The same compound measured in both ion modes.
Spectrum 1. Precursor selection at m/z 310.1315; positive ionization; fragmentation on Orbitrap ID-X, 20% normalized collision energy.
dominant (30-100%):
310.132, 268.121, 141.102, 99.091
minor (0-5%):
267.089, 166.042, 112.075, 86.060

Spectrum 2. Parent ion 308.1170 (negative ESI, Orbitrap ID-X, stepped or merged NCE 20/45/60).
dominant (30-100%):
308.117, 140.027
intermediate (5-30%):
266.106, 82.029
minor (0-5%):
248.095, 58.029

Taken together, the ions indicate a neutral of 309.1242 from 310.1315 as [M+H]+, 309.1243 from 308.1170 as [M-H]-.
{"formula": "C15H20ClN3O2", "fragments": "from the [M-H]- precursor, 266.106 C13H17ClN3O-; 82.029 C4H4NO-", "smiles": "CC(=O)N1CCN(CC(=O)Nc2cc(Cl)ccc2C)CC1"}
